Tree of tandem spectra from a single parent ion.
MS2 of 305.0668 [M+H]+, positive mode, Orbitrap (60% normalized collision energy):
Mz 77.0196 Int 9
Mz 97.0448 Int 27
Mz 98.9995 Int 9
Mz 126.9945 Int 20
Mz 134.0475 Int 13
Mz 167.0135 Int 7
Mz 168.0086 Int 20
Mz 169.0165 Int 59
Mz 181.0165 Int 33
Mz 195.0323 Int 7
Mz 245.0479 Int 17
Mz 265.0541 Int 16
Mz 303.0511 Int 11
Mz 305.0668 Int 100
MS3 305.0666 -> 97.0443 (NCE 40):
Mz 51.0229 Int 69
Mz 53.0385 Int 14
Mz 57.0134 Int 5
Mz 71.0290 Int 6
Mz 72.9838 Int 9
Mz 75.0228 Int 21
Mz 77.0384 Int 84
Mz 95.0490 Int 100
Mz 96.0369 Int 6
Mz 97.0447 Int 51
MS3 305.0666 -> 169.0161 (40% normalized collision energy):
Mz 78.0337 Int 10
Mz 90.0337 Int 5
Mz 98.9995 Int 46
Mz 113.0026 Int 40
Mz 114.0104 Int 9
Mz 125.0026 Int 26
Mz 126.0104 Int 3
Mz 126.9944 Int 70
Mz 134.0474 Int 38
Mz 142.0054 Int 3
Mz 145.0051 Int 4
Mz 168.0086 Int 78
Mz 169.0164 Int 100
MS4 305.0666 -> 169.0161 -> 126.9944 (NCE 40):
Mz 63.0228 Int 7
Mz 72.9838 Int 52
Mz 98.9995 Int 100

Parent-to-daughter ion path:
C13H13ClF3N2O+ -(C7H7ClF2N2O)-> C6H6F+
C13H13ClF3N2O+ -(C6H7F3)-> C7H6ClN2O+ -(CH2N2)-> C6H4ClO+
Elemental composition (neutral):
C13H12ClF3N2O
Structure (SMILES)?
FC(F)(F)C1CCN(c2nc3ccc(Cl)cc3o2)CC1
